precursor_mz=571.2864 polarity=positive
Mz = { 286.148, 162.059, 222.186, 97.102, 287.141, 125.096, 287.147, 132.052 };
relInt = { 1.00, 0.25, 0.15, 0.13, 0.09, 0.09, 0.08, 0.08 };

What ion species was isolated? [2M+H]+
Neutral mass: 285.1399
Empirical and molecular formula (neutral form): C14H23NO3S
Which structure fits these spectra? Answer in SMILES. C1CC(C(=O)N2CC(C3CS(=O)(=O)C3)C2)C(C)(C)C1
MS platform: Bruker timsTOF Pro 2
Which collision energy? 60 eV
CCS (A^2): 231.8
